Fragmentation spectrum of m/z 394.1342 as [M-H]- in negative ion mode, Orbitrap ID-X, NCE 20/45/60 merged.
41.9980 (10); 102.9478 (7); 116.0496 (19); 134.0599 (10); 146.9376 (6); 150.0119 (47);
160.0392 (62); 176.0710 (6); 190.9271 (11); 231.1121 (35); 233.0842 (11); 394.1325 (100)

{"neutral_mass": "395.1416", "candidate_formulas": "C20H21N5O2S (-0.3 ppm), C18H15F2N9 (-0.9 ppm), C19H25NO6S (+3.1 ppm), C17H22FN5O3S (-3.2 ppm); 59 CHNOPSFCl formulas within 5 ppm", "formula": "C20H21N5O2S", "diagnostic_ions": "41.9980 = cyanate", "smiles": "O=C(CNC(=O)c1ccccc1)NC1CCN(c2nc3cccnc3s2)CC1"}
